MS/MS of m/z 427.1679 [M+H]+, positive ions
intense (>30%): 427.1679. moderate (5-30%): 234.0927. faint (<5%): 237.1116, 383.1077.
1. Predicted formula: C23H26N2O4S
2. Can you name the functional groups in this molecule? amide, benzene ring, pyridine, thiophene
3. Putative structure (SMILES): CCOc1cc(C(=O)NCc2cncc(-c3ccsc3)c2)cc(OCC)c1OCC
4. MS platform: Orbitrap ID-X
5. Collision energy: 20% (normalized)
